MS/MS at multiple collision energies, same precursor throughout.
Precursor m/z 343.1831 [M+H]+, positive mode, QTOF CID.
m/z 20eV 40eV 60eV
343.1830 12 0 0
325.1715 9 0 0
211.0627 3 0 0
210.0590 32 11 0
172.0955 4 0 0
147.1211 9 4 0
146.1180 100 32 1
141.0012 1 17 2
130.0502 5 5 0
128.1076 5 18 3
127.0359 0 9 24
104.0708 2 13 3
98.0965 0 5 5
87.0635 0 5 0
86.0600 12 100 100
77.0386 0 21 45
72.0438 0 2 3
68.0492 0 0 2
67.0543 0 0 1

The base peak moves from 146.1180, C7H16NO2+, at the lowest energy to 86.0600, C4H8NO+, at the highest.
Question: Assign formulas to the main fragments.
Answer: 146.1180 C7H16NO2+; 128.1076 C7H14NO+; 127.0359 C7H5F2+; 86.0600 C4H8NO+; 77.0386 C6H5+
Question: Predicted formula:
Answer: C17H24F2N2O3
Question: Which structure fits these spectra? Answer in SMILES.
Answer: CC(O)CC1COCCN1C(=O)NCC(C)c1ccc(F)cc1F
